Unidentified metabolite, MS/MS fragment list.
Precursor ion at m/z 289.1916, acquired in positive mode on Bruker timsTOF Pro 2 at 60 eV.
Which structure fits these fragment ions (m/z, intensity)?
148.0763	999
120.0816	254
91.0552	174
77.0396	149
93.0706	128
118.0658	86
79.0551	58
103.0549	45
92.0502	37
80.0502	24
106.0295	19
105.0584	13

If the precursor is [M+H]+, then M = 289.1916 - 1.0073 = 288.1843 Da.
Searched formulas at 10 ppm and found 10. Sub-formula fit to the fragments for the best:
C10H24N8S -0.5 ppm, 34%
C17H24N2O2 +1.9 ppm, 92%
C10H21FN8O +7.2 ppm, 34%
The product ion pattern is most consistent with C17H24N2O2 (mass error +1.9 ppm, RDBE 7).
So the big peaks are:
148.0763 C9H10NO+, loss of C8H15NO
120.0816 C8H10N+, loss of C9H15NO2
93.0706 C7H9+, loss of C10H16N2O2
91.0552 C7H7+, loss of C10H18N2O2
77.0396 C6H5+, loss of C11H20N2O2
ID: O=C(NCC12CCCC1OCC2)c1cc2c([nH]1)CCCC2  FORMULA: C17H24N2O2
